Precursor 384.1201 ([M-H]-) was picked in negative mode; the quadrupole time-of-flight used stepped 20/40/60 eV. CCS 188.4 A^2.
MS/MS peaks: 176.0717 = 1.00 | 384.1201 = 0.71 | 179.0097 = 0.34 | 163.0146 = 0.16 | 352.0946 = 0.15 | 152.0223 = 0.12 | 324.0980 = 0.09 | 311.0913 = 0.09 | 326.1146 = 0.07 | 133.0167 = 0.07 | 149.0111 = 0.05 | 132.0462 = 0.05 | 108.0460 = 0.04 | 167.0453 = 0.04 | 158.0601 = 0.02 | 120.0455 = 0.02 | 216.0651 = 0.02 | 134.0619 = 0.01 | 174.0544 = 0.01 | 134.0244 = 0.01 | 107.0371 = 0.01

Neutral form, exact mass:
385.1274
Can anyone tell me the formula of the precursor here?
C19H18N3O6-
Assign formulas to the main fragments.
352.0946 C18H14N3O5-; 326.1146 C17H16N3O4-; 324.0980 C17H14N3O4-; 179.0097 C7H3N2O4-; 176.0717 C10H10NO2-; 163.0146 C7H3N2O3-; 133.0167 C7H3NO2-; 132.0462 C8H6NO-
Chemical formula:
C19H19N3O6
Candidate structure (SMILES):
COc1ccc([N+](=O)[O-])cc1NC(=O)COc1cccc(N2CCCC2=O)c1
What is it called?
N-(2-methoxy-5-nitrophenyl)-2-[3-(2-oxopyrrolidin-1-yl)phenoxy]acetamide
